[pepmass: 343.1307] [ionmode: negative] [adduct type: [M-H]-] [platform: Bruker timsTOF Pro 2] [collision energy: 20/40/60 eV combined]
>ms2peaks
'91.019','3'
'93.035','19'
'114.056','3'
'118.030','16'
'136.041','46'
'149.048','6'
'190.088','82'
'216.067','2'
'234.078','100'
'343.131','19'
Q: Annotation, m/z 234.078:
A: C12H12NO4-
Q: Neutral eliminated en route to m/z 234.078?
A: C6H7NO
Q: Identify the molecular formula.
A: C18H20N2O5
Q: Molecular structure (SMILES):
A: Cc1noc(C)c1COc1ccccc1C(=O)N1CCC(C(=O)O)C1
